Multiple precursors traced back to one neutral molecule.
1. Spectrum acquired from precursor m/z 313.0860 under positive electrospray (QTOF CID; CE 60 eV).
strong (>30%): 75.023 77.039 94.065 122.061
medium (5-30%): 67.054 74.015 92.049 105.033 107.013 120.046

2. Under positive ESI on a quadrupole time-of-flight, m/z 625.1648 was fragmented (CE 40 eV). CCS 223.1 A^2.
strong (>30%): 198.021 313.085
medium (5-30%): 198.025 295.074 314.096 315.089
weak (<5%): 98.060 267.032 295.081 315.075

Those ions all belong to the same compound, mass 312.0787 from 313.0860 as [M+H]+; 312.0788 from 625.1648 as [2M+H]+.
FORMULA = C13H16N2O5S
FRAGMENTS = from the [2M+H]+ precursor, 313.085 C13H17N2O5S+; 198.021 C8H8NO3S+; 98.060 C5H8NO+
SMILES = CNS(=O)(=O)c1cccc(C(=O)N2CCC(C(=O)O)C2)c1
